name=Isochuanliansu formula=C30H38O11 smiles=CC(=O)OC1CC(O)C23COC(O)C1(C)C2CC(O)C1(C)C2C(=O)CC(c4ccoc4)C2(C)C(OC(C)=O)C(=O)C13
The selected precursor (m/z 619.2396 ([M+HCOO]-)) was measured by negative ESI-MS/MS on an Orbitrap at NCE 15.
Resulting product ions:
[
- 59.0132 | 129
- 513.2128 | 999
- 573.2335 | 131
]
